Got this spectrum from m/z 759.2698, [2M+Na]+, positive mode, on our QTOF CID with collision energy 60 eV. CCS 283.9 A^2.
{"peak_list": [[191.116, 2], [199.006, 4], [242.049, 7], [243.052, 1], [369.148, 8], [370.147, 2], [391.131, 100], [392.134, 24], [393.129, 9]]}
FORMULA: C17H24N2O5S
FRAGMENTS: 242.049 C10H12NO4S+, 199.006 C8H7O4S+
SMILES: CC1CCCN(C(=O)CN(C)S(=O)(=O)c2ccc3c(c2)OCCO3)C1
NAME: N-methyl-N-[2-(3-methylpiperidin-1-yl)-2-oxoethyl]-2,3-dihydro-1,4-benzodioxine-6-sulfonamide
